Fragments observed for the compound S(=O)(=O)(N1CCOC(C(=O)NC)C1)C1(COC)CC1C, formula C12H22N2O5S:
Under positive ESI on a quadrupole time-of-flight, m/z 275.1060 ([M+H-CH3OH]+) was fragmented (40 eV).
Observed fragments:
# m/z  Int. %  Annotation
86.060  87  C4H8NO+
137.990  18
145.096  100  C6H13N2O2+
Ion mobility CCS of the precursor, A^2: 152.3
